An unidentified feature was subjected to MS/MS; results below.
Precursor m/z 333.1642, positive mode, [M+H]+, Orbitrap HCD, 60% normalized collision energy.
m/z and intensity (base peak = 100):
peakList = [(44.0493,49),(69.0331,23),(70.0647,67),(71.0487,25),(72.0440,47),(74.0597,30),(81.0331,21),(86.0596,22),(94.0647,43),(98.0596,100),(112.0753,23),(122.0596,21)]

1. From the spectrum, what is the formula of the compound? C14H24N2O7
2. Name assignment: Spectinomycin
3. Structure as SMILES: CNC1C(O)C(NC)C2OC3(O)C(=O)CC(C)OC3OC2C1O
4. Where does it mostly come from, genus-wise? Streptomyces
